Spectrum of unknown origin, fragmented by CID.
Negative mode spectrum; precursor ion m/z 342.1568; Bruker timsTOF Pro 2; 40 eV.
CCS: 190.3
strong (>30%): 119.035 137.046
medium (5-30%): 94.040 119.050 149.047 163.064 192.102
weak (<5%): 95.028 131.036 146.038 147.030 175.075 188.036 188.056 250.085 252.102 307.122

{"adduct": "[M-H]-", "neutral_mass": "343.1644", "precursor_ion": "C17H20N5O3-", "fragments": "192.102 C11H14NO2-, 163.064 C7H7N4O-, 149.047 C6H5N4O-, 137.046 C5H5N4O-, 119.050 C8H7O-, 119.035 C5H3N4-, 94.040 C4H4N3-", "formula": "C17H21N5O3", "rdbe": "10", "groups": "amide, aniline nitrogen, benzene ring", "smiles": "CCOc1ccc(CC(CNC(=O)c2nccnc2N)C(N)=O)cc1"}
